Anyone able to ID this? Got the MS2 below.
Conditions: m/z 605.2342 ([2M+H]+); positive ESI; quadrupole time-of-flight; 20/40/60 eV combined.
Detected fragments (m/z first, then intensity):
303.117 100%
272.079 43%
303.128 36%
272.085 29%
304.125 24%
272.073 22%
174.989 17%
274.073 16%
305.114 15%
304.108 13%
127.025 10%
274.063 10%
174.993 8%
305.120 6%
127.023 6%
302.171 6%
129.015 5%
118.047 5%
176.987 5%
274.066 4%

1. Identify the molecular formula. C13H22N2O2S2
2. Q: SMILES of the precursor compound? CNCC1CCN(S(=O)(=O)c2cc(C)c(C)s2)CC1
